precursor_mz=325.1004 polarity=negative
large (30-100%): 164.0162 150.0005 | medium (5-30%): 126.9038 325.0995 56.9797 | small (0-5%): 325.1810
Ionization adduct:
[M-H]-
What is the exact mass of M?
326.1089
Candidate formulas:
C12H21Cl2FN4O (+0.1 ppm), C15H22ClF3S (-1.9 ppm), C16H17F3N2S (+3.7 ppm), C18H18N2O2S (-3.7 ppm); 34 CHNOPSFCl formulas within 5 ppm
Formula:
C18H18N2O2S
Assign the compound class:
Organoheterocyclic compounds > Thienopyridines
Structure, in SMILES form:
CC(C)c1cccc(NC(=O)Cn2ccc3sccc3c2=O)c1
What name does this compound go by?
2-{4-OXO-4H,5H-THIENO[3,2-C]PYRIDIN-5-YL}-N-[3-(PROPAN-2-YL)PHENYL]ACETAMIDE
Instrument:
Orbitrap ID-X
CE:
NCE 30%
